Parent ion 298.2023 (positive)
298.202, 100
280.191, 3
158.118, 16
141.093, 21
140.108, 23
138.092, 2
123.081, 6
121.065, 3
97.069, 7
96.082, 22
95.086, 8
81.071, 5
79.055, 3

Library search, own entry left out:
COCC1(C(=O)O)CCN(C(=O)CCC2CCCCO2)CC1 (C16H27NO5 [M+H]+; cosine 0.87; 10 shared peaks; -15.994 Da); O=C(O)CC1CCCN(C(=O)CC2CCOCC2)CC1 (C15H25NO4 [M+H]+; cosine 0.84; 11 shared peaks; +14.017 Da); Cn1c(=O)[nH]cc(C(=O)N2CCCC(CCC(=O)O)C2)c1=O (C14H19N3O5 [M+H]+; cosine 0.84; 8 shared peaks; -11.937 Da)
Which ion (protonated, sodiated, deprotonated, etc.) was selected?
[M+H]+
Give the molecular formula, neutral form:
C16H27NO4
Assign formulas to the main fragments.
158.118 C8H16NO2+, 141.093 C8H13O2+, 140.108 C8H14NO+, 96.082 C6H10N+, 95.086 C7H11+
Number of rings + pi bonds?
4
Structure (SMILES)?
O=C(O)CCC1CCCN(C(=O)CCC2CCCCO2)C1
Instrument:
Bruker timsTOF Pro 2
CE:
20/40/60 eV combined
